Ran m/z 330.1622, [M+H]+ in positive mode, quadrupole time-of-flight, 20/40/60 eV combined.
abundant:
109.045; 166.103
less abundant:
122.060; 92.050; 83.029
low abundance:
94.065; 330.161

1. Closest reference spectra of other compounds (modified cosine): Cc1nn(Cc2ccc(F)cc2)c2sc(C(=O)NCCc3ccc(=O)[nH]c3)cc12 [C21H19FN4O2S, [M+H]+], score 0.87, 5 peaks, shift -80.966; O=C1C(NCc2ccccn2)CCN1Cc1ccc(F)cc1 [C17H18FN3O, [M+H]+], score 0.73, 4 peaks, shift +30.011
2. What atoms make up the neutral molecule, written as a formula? C18H20FN3O2
3. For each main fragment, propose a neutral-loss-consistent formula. 166.103 C10H13FN+, 122.060 C7H8NO+, 109.045 C7H6F+, 94.065 C6H8N+, 92.050 C6H6N+
4. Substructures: methoxy, urea, benzene ring, pyridine, aryl fluoride
5. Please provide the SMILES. COc1ncccc1CNC(=O)N(Cc1ccccc1F)C1CC1
